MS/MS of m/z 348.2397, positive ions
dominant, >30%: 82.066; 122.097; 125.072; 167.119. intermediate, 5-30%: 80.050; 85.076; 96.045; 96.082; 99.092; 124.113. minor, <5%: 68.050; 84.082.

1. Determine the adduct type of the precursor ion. [M+H]+
2. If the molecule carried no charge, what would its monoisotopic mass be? 347.2321
3. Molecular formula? C18H29N5O2
4. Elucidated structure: Cc1cc(CN2CCN(C(=O)NCC3CCN(C4CC4)C3)CC2)on1
5. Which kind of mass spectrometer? Bruker timsTOF Pro 2
6. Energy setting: 60 eV
7. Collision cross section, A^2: 178.1
